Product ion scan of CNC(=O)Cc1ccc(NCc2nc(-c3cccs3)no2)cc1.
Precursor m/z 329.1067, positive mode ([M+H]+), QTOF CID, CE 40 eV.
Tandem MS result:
90.046 3
91.051 2
92.061 3
110.006 4
118.066 47
119.072 31
119.076 7
125.019 4
146.061 45
177.103 100
